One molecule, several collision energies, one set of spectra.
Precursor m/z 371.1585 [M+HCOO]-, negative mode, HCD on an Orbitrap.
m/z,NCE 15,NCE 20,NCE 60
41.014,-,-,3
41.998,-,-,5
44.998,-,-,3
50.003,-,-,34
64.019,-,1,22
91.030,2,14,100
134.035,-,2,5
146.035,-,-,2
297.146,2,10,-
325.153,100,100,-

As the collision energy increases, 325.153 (C15H17N8O-) gives way to 91.030 (C5H3N2-) as the dominant ion.
Fragmentation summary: 325.153 C15H17N8O-; 91.030 C5H3N2-; 64.019 C4H2N-; 50.003 C3N-. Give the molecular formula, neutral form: C15H18N8O. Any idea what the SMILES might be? CN1CC(NC(=O)c2ccn3nnnc3c2)C(c2cncn2C)C1.
